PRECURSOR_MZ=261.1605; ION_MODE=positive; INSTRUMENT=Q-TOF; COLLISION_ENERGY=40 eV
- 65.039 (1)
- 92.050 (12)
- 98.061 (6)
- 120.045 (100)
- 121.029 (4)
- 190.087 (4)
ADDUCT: [M+H]+
CANDIDATE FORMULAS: C12H21FN2O3 (-1.5 ppm), C15H20N2O2 (+2.9 ppm), C14H25ClO2 (-4.2 ppm); 8 CHNOPSFCl formulas within 10 ppm
FORMULA: C15H20N2O2
FRAGMENTS: 120.045 C7H6NO+; 98.061 C5H8NO+; 92.050 C6H6N+
SMILES: c1cc(NC(=O)CCC)ccc1C(=O)N1CCCC1
